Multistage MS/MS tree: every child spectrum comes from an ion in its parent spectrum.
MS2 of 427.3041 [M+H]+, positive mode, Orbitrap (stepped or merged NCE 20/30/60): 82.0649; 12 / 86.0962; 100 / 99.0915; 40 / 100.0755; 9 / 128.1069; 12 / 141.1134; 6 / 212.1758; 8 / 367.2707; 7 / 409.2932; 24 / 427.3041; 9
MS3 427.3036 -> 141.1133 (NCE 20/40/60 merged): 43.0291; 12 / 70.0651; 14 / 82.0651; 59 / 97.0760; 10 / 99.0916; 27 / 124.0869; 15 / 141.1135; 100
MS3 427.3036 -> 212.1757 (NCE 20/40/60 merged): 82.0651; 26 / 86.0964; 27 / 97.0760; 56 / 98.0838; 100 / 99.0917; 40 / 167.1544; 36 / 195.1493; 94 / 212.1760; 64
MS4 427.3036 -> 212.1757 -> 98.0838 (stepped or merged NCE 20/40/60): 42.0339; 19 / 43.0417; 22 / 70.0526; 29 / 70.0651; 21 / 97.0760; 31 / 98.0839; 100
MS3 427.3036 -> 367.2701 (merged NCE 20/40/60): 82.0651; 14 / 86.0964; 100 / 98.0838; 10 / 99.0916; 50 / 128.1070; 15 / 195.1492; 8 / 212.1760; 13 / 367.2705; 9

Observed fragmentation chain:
C20H39N6O4+ -(C14H26N2O4)-> C6H13N4+
C20H39N6O4+ -(C9H17N3O3)-> C11H22N3O+ -(C6H12NO)-> C5H10N2+
C20H39N6O4+ -(CH4N2O)-> C19H35N4O3+
- Determine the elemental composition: C20H38N6O4
- Propose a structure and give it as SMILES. CC(=O)NC(CC(C)C)C(=O)NC(CC(C)C)C(=O)NC(C=O)CCCN=C(N)N
- So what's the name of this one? Leupeptin
